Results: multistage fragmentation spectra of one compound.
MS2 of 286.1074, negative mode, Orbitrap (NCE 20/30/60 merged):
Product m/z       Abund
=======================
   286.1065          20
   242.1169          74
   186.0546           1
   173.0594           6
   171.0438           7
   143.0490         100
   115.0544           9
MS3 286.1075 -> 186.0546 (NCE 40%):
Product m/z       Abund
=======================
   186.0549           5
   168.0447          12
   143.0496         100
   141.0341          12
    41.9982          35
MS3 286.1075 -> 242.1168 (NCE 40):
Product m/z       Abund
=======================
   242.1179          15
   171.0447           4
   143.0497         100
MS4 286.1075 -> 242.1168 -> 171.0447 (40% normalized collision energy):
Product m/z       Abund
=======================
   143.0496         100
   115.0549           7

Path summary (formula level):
C16H16NO4- -(CO2)-> C15H16NO2- -(C4H9N)-> C11H7O2-
{"adduct": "[M-H]-", "formula": "C16H17NO4", "smiles": "CC(C)C(NC(=O)c1cc2ccccc2cc1O)C(=O)O"}
